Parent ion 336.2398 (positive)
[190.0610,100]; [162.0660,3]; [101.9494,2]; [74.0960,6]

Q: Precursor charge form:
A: [M+H]+
Q: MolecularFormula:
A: C17H29N5O2
Q: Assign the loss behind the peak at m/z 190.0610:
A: C8H22N2
Q: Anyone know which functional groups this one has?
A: urea; pyridine
Q: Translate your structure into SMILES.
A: N(CC)(CC)C(=O)Nc1cc(NC(=O)N(CC)CC)c(C)nc1C
Q: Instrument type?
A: Orbitrap ID-X
Q: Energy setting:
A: 60% (normalized)
